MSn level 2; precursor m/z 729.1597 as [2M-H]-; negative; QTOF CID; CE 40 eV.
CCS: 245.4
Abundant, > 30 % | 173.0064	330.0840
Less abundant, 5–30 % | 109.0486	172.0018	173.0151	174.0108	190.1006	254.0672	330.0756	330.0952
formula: C18H20ClNO3S
groups: amide; sulfone; benzene ring; aryl chloride
smiles: CC(c1ccc(S(C)(=O)=O)cc1)N(C)C(=O)Cc1ccccc1Cl
